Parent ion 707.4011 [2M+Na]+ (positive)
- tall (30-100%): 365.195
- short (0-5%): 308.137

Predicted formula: C19H26N4O2
Which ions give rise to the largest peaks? 365.195 C19H26N4NaO2+
Putative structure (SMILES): Cc1ccccc1CC(=O)N1CCCCC1c1nnc(CN(C)C)o1
MS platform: Bruker timsTOF Pro 2
Energy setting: 20/40/60 eV combined
Collision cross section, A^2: 261.4
